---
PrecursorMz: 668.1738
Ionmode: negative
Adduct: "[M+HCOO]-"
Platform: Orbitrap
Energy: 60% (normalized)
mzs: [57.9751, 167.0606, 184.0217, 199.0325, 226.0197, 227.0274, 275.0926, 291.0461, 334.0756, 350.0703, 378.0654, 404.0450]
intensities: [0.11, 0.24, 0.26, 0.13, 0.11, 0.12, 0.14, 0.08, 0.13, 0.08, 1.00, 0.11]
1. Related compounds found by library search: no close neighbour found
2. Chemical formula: C29H27F2N7O5S
3. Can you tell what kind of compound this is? Benzene and substituted derivatives / N-phenylureas
4. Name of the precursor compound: Relugolix
5. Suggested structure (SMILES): CONC(=O)Nc1ccc(-c2sc3c(c2CN(C)C)c(=O)n(-c2ccc(OC)nn2)c(=O)n3Cc2c(F)cccc2F)cc1
